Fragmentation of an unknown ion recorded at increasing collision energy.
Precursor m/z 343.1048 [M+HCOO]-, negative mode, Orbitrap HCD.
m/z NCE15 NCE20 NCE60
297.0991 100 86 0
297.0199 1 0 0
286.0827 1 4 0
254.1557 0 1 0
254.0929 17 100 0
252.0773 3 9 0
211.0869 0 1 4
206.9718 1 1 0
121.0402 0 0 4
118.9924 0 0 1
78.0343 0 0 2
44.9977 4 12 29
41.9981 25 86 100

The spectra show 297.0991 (C15H13N4O3-) as the strongest signal at low energy, with 41.9981 (CNO-) taking its place at high energy.
FRAGMENTS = 297.0991 C15H13N4O3-; 254.0929 C14H12N3O2-; 41.9981 CNO-
FORMULA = C15H14N4O3
SMILES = NC(=O)c1cccc(C(=O)NC(C(N)=O)c2ccccc2)n1
NAME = N2-[carbamoyl(phenyl)methyl]pyridine-2,6-dicarboxamide
